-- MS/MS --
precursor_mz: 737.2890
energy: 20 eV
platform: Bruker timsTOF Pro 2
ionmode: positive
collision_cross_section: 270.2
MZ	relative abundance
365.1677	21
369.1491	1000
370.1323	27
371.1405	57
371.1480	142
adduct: [2M+H]+
formula: C20H21ClN4O
